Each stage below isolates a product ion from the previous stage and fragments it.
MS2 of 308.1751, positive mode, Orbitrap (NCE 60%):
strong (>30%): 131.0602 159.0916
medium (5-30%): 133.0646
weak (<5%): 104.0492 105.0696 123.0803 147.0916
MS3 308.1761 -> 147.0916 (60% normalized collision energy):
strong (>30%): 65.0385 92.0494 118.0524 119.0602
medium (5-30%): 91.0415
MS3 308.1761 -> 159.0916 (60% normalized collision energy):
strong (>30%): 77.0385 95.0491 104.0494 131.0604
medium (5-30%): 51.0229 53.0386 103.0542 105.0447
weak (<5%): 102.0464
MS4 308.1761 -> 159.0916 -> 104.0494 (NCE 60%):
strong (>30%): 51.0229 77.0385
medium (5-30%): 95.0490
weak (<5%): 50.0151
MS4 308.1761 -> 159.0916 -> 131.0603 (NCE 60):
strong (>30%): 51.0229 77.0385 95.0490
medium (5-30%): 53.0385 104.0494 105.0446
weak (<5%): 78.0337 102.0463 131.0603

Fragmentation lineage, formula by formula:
C19H22N3O+ -(C10H11NO)-> C9H11N2+
C19H22N3O+ -(C9H11NO)-> C10H11N2+ -(C3H5N)-> C7H6N+
C19H22N3O+ -(C9H11NO)-> C10H11N2+ -(C2H4)-> C8H7N2+
Q: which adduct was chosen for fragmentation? [M+H]+. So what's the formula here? C19H21N3O. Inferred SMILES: O=C(NCc1nn(CC)c2ccccc12)c1cc(C)cc(C)c1.
